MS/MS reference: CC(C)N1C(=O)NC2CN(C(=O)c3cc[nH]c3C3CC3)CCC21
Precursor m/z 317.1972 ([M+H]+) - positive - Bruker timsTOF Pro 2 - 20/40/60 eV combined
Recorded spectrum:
dominant [above 30% of base peak] at m/z 106.066 [C7H8N+], 134.061 [C8H8NO+].
intermediate [5-30%] at m/z 77.040 [C6H5+], 79.055 [C6H7+].
minor [below 5%] at m/z 317.198 [C17H25N4O2+].
